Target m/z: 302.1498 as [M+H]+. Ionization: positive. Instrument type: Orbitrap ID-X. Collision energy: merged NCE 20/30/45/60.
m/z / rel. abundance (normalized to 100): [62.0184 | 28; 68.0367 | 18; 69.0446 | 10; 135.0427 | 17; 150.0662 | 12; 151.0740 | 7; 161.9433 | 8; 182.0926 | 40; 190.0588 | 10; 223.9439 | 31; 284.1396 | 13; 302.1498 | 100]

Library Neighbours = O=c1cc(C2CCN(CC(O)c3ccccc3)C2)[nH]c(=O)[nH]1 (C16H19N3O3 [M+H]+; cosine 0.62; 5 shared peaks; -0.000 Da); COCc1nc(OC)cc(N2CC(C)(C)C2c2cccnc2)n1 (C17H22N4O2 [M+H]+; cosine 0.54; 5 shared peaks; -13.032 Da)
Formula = C16H19N3O3
Precursor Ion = C16H20N3O3+
Fragments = 284.1396 C16H18N3O2+; 182.0926 C8H12N3O2+; 151.0740 C7H9N3O+; 150.0662 C7H8N3O+; 135.0427 C6H5N3O+
Smiles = c1c(OC)nc(COC)nc1N1CC(O)(c2ccccc2)C1
